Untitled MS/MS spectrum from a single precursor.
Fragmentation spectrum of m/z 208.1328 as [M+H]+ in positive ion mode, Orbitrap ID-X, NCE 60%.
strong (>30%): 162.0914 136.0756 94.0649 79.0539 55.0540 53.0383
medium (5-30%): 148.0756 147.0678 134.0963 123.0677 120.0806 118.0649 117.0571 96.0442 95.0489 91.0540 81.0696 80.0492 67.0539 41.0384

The [M+H]+ assignment implies a neutral mass of 208.1328 - 1.0073 = 207.1255 Da.
Entry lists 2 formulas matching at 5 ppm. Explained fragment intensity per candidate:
C12H17NO2 -2.0 ppm, 100%
C7H18ClN5 +2.2 ppm, 27%
Unlike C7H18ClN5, C12H17NO2 can explain m/z 118.0649, namely as C8H8N+.
C12H17NO2 is favoured by the fragmentation data (-2.0 ppm; RDBE 5).
Observed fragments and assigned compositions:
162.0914 C10H12NO+, loss of C2H6O
136.0756 C8H10NO+, loss of C4H8O
94.0649 C6H8N+, loss of C6H10O2
81.0696 C6H9+, loss of C6H9NO2
80.0492 C5H6N+, loss of C7H12O2
55.0540 C4H7+, loss of C8H11NO2
53.0383 C4H5+, loss of C8H13NO2
Rough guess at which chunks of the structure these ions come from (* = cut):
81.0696 *C1CCCCC1
The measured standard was Ciclopirox (C12H17NO2), SMILES Cc1cc(C2CCCCC2)n(O)c(=O)c1.
What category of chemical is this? Organoheterocyclic compounds > Pyridines and derivatives > Hydropyridines
